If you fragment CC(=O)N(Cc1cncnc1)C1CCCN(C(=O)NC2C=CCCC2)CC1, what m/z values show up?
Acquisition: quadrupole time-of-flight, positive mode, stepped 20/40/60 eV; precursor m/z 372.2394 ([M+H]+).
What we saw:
"m/e","norm. int."
"81.0707","36"
"93.0457","88"
"98.0971","65"
"162.1032","28"
"205.1090","136"
"233.1402","64"
"249.1715","63"
"275.1507","1000"
"292.1769","322"
"372.2400","21"
CCS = 193.4
